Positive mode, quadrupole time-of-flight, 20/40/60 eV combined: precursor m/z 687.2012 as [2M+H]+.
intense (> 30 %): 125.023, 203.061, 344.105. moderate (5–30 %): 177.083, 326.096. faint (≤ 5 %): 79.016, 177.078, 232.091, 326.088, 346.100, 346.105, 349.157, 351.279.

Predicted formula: C17H14FN3O4. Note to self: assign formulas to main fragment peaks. 203.061 C11H8FN2O+, 125.023 C6H5O3+. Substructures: carboxylic acid; amide; benzene ring; furan; pyrazole; aryl fluoride. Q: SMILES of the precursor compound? Cc1c(C(=O)NCc2ccc(C(=O)O)o2)cnn1-c1ccc(F)cc1.
